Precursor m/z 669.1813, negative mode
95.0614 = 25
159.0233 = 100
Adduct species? [2M-H]-
So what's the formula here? C15H17N3O4S
Looking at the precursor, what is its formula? C30H33N6O8S2-
Predicted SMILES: Cc1c(S(=O)(=O)N2CCc3ccccc3C2C(=O)O)cnn1C
Instrument: Bruker timsTOF Pro 2
CE: 60 eV
Collision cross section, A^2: 240.3
